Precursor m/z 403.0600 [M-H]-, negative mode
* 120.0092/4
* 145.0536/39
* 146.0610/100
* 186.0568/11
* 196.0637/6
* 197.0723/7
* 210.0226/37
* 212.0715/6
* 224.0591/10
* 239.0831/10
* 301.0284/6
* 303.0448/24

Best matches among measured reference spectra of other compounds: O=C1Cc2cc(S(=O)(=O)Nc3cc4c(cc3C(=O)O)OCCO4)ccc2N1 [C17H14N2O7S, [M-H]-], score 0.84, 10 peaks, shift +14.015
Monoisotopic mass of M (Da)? 404.0678
Candidate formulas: C18H16N2O7S (-1.3 ppm), C14H18ClF4N2O3P (-1.7 ppm), C14H17F4O7P (+6.1 ppm); 245 CHNOPSFCl formulas within 10 ppm
Deduce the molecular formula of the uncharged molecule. C18H16N2O7S
Main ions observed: 303.0448 C14H11N2O4S-, 301.0284 C14H9N2O4S-, 210.0226 C9H8NO3S-, 146.0610 C9H8NO-, 145.0536 C9H7NO-
What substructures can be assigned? carboxylic acid; lactam; aniline nitrogen; sulfonamide; benzene ring
Predicted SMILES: CN1C(=O)Cc2cc(S(=O)(=O)Nc3cc4c(cc3C(=O)O)OCCO4)ccc21
Instrument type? Bruker timsTOF Pro 2
Energy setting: 60 eV
Collision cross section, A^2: 191.8
